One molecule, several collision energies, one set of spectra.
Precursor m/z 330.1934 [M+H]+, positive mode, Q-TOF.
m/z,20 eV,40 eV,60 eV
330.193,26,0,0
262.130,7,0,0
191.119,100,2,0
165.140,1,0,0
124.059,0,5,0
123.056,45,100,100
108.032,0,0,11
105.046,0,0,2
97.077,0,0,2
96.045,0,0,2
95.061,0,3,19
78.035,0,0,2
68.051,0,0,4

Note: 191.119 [C11H15N2O+] is the top peak at low CE, replaced by 123.056 [C6H7N2O+] once the energy is high.
{"fragments": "191.119 C11H15N2O+; 123.056 C6H7N2O+; 95.061 C5H7N2+", "formula": "C17H23N5O2", "smiles": "CCc1c(C(=O)NCc2noc(C3CC3)n2)cnn1C1CCCC1"}
